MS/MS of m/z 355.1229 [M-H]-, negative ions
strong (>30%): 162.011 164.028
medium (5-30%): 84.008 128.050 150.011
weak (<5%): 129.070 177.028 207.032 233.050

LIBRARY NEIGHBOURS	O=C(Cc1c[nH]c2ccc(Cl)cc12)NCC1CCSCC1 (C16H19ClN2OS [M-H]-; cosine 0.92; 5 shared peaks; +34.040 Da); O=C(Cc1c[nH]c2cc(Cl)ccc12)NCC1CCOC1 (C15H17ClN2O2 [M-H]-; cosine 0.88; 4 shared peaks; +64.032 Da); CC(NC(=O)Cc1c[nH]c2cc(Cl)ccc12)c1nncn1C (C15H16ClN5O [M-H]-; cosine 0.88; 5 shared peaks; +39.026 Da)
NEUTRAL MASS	356.1292
FORMULA	C20H21ClN2O2
RDBE	11
GROUPS	amide, alcohol, benzene ring, indole, aryl chloride
SMILES	Cc1cccc(CC(CO)NC(=O)Cc2c[nH]c3ccc(Cl)cc23)c1
INSTRUMENT	Bruker timsTOF Pro 2
COLLISION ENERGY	60 eV
CCS	179.8
